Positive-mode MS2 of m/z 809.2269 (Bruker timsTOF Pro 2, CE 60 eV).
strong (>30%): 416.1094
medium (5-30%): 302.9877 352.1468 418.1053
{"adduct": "[2M+Na]+", "formula": "C18H23N3O3S2"}
